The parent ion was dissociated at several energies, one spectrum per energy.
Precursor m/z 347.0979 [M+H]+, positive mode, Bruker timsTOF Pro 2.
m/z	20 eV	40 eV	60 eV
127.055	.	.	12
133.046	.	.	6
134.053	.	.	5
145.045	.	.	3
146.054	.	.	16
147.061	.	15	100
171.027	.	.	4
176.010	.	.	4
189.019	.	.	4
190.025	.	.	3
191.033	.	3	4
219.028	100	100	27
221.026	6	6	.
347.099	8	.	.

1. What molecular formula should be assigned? C16H15FN4O2S
2. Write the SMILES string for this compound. Cc1sc(C(=O)NCCc2n[nH]c(=O)[nH]2)cc1-c1ccc(F)cc1
3. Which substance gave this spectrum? 4-(4-fluorophenyl)-5-methyl-N-[2-(5-oxo-4,5-dihydro-1H-1,2,4-triazol-3-yl)ethyl]thiophene-2-carboxamide
